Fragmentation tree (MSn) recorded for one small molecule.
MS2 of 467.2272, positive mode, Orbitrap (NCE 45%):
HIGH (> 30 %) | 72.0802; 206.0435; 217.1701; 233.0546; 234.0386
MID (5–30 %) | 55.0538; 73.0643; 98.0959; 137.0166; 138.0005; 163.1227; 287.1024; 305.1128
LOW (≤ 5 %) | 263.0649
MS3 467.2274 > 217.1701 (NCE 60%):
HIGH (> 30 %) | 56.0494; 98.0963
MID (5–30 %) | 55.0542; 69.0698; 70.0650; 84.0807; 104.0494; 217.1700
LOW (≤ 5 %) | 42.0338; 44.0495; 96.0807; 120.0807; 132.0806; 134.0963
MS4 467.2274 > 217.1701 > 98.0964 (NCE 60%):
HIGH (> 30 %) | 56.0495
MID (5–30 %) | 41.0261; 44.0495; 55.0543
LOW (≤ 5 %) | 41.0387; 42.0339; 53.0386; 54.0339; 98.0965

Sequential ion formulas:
C26H32FN4OS+ -(C12H11FN2OS)-> C14H21N2+ -(C8H9N)-> C6H12N+
adduct: [M+H]+
formula: C26H31FN4OS
smiles: c1cc(Cc2nc(CC(=O)NCCCCN3CCN(c4ccccc4)CC3)cs2)ccc1F
